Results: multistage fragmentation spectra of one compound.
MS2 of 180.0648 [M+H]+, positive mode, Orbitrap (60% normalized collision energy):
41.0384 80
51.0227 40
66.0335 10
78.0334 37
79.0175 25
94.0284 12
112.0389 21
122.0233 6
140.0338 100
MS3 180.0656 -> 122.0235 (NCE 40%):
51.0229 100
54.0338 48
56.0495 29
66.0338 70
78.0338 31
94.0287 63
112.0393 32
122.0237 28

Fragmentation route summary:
C9H10NO3+ -(C3H6O)-> C6H4NO2+
Identify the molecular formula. C9H9NO3. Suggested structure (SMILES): O=C(O)c1ccc(=O)n(C2CC2)c1. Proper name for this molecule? 1-cyclopropyl-6-oxo-1,6-dihydropyridine-3-carboxylic acid.
